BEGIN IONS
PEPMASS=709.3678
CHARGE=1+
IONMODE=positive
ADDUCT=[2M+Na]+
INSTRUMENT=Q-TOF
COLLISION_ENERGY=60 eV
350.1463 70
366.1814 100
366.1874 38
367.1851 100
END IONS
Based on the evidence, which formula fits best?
C19H25N3O3
